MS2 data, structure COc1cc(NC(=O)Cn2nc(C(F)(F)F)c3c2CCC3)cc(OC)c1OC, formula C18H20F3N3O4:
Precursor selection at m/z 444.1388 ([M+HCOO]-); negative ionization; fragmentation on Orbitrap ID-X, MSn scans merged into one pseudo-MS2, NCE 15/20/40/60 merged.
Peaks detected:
Peak m/z,rel_int,label
398.1330,1000,C18H19F3N3O4-
383.1098,39,
368.0866,439,C16H13F3N3O4-
194.0460,284,C9H8NO4-
179.0225,462,
175.0488,205,C7H6F3N2-
163.9989,378,
155.0426,34,C7H5F2N2-
152.0353,106,
149.0522,39,C8H6FN2-
149.0118,40,
136.0040,155,
109.0170,27,
68.9956,58,CF3-
65.0032,25,
41.9984,51,CNO-
